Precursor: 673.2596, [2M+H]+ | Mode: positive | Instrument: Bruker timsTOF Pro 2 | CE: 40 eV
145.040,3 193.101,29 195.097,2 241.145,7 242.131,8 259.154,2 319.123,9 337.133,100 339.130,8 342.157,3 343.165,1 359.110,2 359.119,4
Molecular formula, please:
C15H20N4O3S
Which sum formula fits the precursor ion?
C30H41N8O6S2+
Top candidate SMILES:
CS(=O)(=O)NCC1CCCCN1C(=O)c1n[nH]c2ccccc12
